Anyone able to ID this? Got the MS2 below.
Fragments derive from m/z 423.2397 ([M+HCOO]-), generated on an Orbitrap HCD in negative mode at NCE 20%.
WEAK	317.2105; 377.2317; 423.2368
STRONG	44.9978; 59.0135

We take [M+HCOO]-, so the intact neutral weighs 423.2397 - 44.9982 = 378.2415 Da.
Only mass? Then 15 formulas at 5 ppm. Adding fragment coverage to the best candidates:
C18H30F4N4 +2.2 ppm, 100%
C22H34O5 +2.3 ppm, 98%
C16H27FN10 +2.9 ppm, 100%
Same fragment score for C22H34O5 and C18H30F4N4; reported formula C22H34O5 (error +2.3 ppm, RDBE 6).
My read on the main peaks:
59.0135 C2H3O2-, loss of C21H32O5; acetate or sugar cross-ring ion
44.9978 CHO2-, loss of C22H34O5
Give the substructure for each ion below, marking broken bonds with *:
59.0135 *OC(C)=O
Compound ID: vitexilactone; molecular formula C22H34O5; SMILES CC(=O)OC1CC(C)C(O)(CCC2=CC(=O)OC2)C2(C)CCCC(C)(C)C12
Biosynthetic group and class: Terpenoids > Diterpenoids
